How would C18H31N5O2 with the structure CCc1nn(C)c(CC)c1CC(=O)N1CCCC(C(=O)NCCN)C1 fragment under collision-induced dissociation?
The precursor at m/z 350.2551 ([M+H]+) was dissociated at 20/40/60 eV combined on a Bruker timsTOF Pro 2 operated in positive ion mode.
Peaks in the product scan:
112.076 (4) C6H10NO+
123.092 (14) C7H11N2+
126.092 (3) C7H12NO+
136.100 (6) C8H12N2+
151.124 (100) C9H15N2+
154.134 (7) C8H16N3+
155.119 (6) C8H15N2O+
172.145 (3) C8H18N3O+
179.118 (7) C10H15N2O+
332.244 (6) C18H30N5O+
333.230 (11) C18H29N4O2+
350.255 (84) C18H32N5O2+
